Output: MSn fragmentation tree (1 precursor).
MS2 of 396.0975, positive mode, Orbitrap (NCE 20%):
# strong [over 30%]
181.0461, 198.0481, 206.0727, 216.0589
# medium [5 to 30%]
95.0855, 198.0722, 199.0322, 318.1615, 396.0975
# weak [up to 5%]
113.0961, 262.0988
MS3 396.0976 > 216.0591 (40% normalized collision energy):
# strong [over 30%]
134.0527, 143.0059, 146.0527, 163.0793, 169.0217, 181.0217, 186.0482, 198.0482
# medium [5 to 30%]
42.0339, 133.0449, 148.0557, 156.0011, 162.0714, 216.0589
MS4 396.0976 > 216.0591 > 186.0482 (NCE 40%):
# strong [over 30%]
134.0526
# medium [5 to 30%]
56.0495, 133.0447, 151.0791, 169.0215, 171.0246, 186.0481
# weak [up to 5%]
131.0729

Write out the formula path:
C20H18ClF3NO2+ -(C10H6F2O)-> C10H12ClFNO+ -(CH2O)-> C9H10ClFN+
What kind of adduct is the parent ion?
[M+H]+
What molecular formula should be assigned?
C20H17ClF3NO2
Compound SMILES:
c1cc(F)c(C2CC2C(=O)NC2CCOC2c2ccc(Cl)c(F)c2)c(F)c1
